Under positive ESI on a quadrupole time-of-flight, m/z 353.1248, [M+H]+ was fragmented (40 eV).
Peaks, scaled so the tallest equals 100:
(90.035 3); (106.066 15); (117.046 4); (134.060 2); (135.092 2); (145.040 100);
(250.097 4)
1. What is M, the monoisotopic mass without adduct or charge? 352.1172
2. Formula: C18H16N4O4
3. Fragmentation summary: 145.040 C8H5N2O+; 117.046 C7H5N2+; 106.066 C7H8N+
4. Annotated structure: O=C(O)CNC(=O)Cc1ccc(NC(=O)c2n[nH]c3ccccc23)cc1
